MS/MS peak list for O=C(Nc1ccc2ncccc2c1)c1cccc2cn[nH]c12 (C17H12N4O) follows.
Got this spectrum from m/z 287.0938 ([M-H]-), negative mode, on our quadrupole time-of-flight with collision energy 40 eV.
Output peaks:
[117.046, 100] "C7H5N2-"
[143.062, 8] "C9H7N2-"
[217.077, 5]
[287.095, 3] "C17H11N4O-"
CCS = 167.1
